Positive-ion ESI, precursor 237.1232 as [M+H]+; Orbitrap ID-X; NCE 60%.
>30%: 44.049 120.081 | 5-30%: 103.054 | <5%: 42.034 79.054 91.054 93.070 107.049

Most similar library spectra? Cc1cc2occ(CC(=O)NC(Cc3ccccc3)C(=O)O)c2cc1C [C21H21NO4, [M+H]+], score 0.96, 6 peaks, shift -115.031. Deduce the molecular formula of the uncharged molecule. C12H16N2O3. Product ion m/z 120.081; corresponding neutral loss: C4H7NO3. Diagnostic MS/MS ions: 120.081 = phenylalanine immonium. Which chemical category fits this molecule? Organic acids and derivatives > Carboxylic acids and derivatives > Amino acids, peptides, and analogues. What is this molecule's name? Ala-phe. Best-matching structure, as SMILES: CC(N)C(=O)NC(Cc1ccccc1)C(=O)O.
